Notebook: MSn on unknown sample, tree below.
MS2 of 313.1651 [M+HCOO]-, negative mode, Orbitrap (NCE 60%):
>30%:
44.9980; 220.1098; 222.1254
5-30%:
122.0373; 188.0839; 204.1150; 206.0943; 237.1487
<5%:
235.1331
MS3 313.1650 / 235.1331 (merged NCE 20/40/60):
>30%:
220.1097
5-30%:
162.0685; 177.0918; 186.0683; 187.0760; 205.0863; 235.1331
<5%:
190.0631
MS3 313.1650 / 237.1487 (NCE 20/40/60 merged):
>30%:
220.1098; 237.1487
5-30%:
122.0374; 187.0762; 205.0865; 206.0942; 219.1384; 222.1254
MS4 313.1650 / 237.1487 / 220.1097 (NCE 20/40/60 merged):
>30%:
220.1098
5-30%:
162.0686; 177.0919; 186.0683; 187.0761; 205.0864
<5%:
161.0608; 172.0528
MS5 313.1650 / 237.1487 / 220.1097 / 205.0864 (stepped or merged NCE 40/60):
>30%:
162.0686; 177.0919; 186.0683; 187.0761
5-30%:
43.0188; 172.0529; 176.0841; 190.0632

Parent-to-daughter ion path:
C16H25O6-, minus C2H6O3 gives C14H19O3-
C16H25O6-, minus C2H4O3 gives C14H21O3-, minus CH5 gives C13H16O3-, minus CH3 gives C12H13O3-
- what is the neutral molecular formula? C15H24O4
- To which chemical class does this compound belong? Organooxygen compounds / Carbonyl compounds
- Biosynthetic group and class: Terpenoids / Sesquiterpenoids
- Annotated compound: Ustusol b
- Output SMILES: CC1=CC(=O)C2C(C)(C)CC(O)CC2(C)C1(O)CO
